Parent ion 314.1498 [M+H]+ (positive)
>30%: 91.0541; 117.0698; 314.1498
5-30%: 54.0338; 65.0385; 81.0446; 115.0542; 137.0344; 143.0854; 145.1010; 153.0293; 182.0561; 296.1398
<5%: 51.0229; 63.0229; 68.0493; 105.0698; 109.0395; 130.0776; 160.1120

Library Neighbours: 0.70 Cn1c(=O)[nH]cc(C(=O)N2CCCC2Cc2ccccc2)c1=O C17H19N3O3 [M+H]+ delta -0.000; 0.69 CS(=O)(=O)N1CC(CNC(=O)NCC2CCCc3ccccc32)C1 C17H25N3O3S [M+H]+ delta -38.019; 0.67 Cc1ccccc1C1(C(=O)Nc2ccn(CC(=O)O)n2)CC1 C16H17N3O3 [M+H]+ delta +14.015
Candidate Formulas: C17H19N3O3 (-0.4 ppm), C8H21FN7O3P (-0.7 ppm), C10H19N9OS (-2.6 ppm), C10H16FN9O2 (+4.5 ppm); 17 CHNOPSFCl formulas within 5 ppm
Formula: C17H19N3O3
Diagnostic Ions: 91.0541 = benzyl/tropylium
Smiles: n1(C)nc(C(=O)O)cc1C(=O)N1CCC(Cc2ccccc2)C1
Instrument: Orbitrap ID-X, MSn scans merged into one pseudo-MS2
Collision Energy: NCE 20/40/60 merged
